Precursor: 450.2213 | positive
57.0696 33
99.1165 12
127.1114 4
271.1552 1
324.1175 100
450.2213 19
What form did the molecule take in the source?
[M+H]+
Monoisotopic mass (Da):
449.2148
Formula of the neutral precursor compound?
C23H32FN3O3S
Note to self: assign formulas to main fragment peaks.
324.1175 C15H19FN3O2S+, 127.1114 C8H15O+, 99.1165 C7H15+, 57.0696 C4H9+
List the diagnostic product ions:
57.0696 = butyl cation
Rings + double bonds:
9
Best-matching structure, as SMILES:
CCCC(CCC)C(=O)N1CCCN(C2=NS(=O)(=O)C(c3ccc(F)cc3)=C2C)CC1
Q: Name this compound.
1-{4-[5-(4-FLUOROPHENYL)-4-METHYL-1,1-DIOXIDO-3-ISOTHIAZOLYL]-1,4-DIAZEPAN-1-YL}-2-PROPYL-1-PENTANONE
MS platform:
Orbitrap ID-X
Collision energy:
20% (normalized)
